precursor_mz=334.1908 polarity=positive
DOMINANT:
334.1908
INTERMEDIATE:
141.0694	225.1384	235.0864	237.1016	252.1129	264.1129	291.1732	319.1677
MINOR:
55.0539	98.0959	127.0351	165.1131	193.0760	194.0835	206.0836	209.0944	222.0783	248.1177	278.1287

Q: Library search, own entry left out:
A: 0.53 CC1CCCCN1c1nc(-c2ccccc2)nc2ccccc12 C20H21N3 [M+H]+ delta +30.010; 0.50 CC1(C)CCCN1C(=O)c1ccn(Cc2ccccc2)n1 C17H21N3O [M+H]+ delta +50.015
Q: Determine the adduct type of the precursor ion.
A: [M+H]+
Q: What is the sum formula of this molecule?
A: C21H23N3O
Q: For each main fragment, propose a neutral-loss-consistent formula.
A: 319.1677 C20H21N3O+; 264.1129 C16H14N3O+; 252.1129 C15H14N3O+; 237.1016 C15H13N2O+; 235.0864 C15H11N2O+; 222.0783 C14H10N2O+; 206.0836 C14H10N2+
Q: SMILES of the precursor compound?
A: COc1ccc(-c2nc(N3CCCC(C)C3)c3ccccc3n2)cc1
Q: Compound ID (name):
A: 2-(4-methoxyphenyl)-4-(3-methylpiperidin-1-yl)quinazoline
Q: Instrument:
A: Orbitrap ID-X
Q: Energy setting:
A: NCE 20/60 merged
